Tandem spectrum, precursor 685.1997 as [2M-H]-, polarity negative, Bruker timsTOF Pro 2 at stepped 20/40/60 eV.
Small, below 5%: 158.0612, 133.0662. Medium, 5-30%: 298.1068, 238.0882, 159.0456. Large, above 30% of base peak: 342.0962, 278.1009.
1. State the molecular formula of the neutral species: C16H16F3NO4
2. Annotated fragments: 342.0962 C16H15F3NO4-; 159.0456 C10H7O2-
3. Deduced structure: O=C(O)C1(C(F)(F)F)CCN(C(=O)C2CCOc3ccccc32)C1
